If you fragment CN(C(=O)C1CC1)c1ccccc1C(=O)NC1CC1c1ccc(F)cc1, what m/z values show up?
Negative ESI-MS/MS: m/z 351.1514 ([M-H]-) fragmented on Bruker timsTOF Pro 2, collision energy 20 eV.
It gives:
351.152 ... 1000 <C21H20FN2O2-> | 283.126 ... 437 <C17H16FN2O-> | 265.115 ... 398 <C17H14FN2-> | 241.098 ... 140 <C14H13N2O2-> | 229.098 ... 460 <C13H13N2O2-> | 218.099 ... 186 | 176.052 ... 632 <C10H7FNO-> | 85.030 ... 299
CCS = 187.0
